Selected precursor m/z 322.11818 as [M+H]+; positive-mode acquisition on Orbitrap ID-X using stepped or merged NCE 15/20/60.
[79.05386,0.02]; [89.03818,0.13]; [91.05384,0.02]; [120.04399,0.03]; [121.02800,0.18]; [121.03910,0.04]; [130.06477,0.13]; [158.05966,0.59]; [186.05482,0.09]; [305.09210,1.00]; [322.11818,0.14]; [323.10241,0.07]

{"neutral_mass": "321.1113", "formula": "C18H15N3O3", "fragments": "305.09210 C18H13N2O3+; 186.05482 C11H8NO2+; 158.05966 C10H8NO+; 130.06477 C9H8N+; 89.03818 C7H5+", "groups": "amide; benzene ring; pyridine", "smiles": "Cn1c(=O)cc(C(=O)Nc2ccc(C(N)=O)cc2)c2ccccc21"}
